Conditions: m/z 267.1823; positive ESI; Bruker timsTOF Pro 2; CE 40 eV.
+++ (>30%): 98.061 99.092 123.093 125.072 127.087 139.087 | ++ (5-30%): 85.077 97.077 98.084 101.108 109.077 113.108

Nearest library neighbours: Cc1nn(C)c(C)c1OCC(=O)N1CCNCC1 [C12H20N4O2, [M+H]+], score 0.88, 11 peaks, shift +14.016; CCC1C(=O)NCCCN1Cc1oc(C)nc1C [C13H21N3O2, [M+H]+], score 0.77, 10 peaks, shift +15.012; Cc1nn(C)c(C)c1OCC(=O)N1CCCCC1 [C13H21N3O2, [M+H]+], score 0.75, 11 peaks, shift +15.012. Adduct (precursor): [M+H]+. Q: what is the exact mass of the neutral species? 266.1743. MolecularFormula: C13H22N4O2. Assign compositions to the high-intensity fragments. 139.087 C7H11N2O+; 127.087 C6H11N2O+; 125.072 C6H9N2O+; 123.093 C7H11N2+; 113.108 C6H13N2+; 109.077 C6H9N2+; 99.092 C5H11N2+; 98.061 C5H8NO+. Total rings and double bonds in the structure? 5. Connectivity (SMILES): Cc1nn(C)c(C)c1OCC(=O)N1CCNCC1C. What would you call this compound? 1-(2-methylpiperazin-1-yl)-2-[(1,3,5-trimethyl-1H-pyrazol-4-yl)oxy]ethan-1-one.
